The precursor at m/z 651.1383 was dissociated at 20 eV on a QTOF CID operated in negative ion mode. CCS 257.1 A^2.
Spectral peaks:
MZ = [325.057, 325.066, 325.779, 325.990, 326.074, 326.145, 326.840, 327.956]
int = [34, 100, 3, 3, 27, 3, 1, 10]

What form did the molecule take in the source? [2M-H]-
Write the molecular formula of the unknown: C17H14N2O3S
The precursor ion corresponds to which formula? C34H27N4O6S2-
